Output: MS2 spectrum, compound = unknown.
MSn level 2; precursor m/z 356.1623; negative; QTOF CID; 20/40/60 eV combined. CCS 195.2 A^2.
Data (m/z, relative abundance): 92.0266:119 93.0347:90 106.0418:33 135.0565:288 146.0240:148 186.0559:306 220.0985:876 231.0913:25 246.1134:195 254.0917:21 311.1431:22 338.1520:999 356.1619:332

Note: [M-H]- assumed; M = 356.1623 + 1.0073 = 357.1696 Da.
Within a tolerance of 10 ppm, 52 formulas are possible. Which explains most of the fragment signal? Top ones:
C12H23N9O2S +0.1 ppm, 99%
C16H24FN3O5 -1.2 ppm, 90%
C19H23N3O4 +2.0 ppm, 99%
C13H24N7O3P +4.9 ppm, 99%
C12H20FN9O3 +6.3 ppm, 99%
Coverage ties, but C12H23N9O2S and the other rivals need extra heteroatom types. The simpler C19H23N3O4 is right (+2.0 ppm; RDBE 10).
Proposed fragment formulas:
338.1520 C19H20N3O3-, loss of water (H2O)
246.1134 C14H16NO3-, loss of C5H6N2O
220.0985 C12H14NO3-, loss of C7H8N2O
186.0559 C11H8NO2-, loss of C8H14N2O2
146.0240 C8H4NO2-, loss of C11H18N2O2
135.0565 C7H7N2O-, loss of C12H15NO3
106.0418 C5H4N3-, loss of C14H18O4
93.0347 C6H5O-, loss of C13H17N3O3
Here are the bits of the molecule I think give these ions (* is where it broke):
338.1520 *C1CC(NC(=O)c2ccc(OC3CCOCC3)cc2)C1n1cccn1
246.1134 *CC(*)NC(=O)c1ccc(OC2CCOCC2)cc1
220.0985 *NC(=O)c1ccc(OC2CCOCC2)cc1
186.0559 *c1ccc(C(=O)NC2CC(O)C2*)cc1
Top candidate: N-[(1S,2R,3R)-3-hydroxy-2-(1H-pyrazol-1-yl)cyclobutyl]-4-(oxan-4-yloxy)benzamide, C19H23N3O4, SMILES O=C(NC1CC(O)C1n1cccn1)c1ccc(OC2CCOCC2)cc1
